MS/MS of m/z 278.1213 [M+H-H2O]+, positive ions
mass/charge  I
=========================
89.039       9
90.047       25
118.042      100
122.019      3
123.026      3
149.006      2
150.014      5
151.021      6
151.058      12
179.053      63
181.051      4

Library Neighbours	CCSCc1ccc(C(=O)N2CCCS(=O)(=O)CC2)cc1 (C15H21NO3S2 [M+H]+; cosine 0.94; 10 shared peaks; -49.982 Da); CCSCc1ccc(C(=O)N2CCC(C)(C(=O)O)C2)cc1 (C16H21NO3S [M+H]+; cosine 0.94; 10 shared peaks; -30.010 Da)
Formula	C15H21NO3S
Fragments	179.053 C10H11OS+; 151.058 C9H11S+; 151.021 C8H7OS+; 150.014 C8H6OS+; 118.042 C8H6O+; 90.047 C7H6+; 89.039 C7H5+
Name	3-({4-[(ethylsulfanyl)methyl]phenyl}formamido)-2,2-dimethylpropanoic acid
Smiles	CCSCc1ccc(C(=O)NCC(C)(C)C(=O)O)cc1
Instrument	Bruker timsTOF Pro 2
Collision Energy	40 eV
Ccs	169.9
